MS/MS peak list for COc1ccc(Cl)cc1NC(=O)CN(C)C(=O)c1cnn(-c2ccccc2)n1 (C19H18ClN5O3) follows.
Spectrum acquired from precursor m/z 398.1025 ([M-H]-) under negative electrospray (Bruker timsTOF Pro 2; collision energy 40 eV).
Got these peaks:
ms2 = {92.050: (0.271, "C6H6N-"), 117.046: 0.212, 122.036: (0.120, "C5H4N3O-"), 140.998: 0.179, 167.985: (1.000, "C7H3ClNO2-"), 200.071: 0.090, 215.094: (0.337, "C11H11N4O-"), 227.059: (0.331, "C10H12ClN2O2-")}
Collision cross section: 206.7
